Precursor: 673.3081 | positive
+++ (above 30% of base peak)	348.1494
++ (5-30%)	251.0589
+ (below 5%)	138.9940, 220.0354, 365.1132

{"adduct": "[2M+Na]+", "formula": "C19H20FN3O", "smiles": "C(NC(=O)N(CC=C)CC=C)(c1ccc(F)cc1)c1ccccn1", "name": "1-[(4-fluorophenyl)(pyridin-2-yl)methyl]-3,3-bis(prop-2-en-1-yl)urea", "instrument": "Bruker timsTOF Pro 2", "collision_energy": "60 eV", "ccs": "256.5"}
